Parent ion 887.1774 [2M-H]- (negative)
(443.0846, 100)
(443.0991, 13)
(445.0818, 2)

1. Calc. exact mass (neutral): 444.0926
2. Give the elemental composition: C20H20N4O4S2
3. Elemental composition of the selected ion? C40H39N8O8S4-
4. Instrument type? Bruker timsTOF Pro 2
5. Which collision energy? 20 eV
6. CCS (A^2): 285.7
